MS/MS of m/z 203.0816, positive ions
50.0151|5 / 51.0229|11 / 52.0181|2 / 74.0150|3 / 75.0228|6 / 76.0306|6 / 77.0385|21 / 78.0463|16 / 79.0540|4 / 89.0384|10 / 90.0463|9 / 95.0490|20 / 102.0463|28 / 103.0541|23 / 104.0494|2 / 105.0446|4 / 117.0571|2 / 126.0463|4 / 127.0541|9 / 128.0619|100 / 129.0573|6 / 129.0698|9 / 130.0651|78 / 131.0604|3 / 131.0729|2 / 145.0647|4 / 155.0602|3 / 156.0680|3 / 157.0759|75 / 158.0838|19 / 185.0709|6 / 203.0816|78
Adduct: [M+H]+
Formula: C11H10N2O2
Fragments: 157.0759 C10H9N2+, 103.0541 C8H7+, 102.0463 C8H6+
Diagnostic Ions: 77.0385 = phenyl
Smiles: O=C(O)Cc1ccc(-n2cccn2)cc1
Instrument: Orbitrap ID-X, MSn scans merged into one pseudo-MS2
Collision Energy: stepped or merged NCE 20/40/45/60
